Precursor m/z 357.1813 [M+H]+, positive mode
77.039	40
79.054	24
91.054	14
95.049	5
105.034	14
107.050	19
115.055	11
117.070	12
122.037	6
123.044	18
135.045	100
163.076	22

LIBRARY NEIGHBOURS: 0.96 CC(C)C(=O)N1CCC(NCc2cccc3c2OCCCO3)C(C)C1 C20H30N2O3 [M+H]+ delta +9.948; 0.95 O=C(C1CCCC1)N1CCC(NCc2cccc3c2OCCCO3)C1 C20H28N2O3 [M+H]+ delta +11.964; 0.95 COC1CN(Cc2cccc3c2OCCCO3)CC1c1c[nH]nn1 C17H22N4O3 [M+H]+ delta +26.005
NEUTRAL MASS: 356.1736
FORMULA: C20H24N2O4
SMILES: O=C(c1ccoc1)N1CCC(NCc2cccc3c2OCCCO3)CC1
INSTRUMENT: Bruker timsTOF Pro 2
COLLISION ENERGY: 60 eV
CCS: 183.8
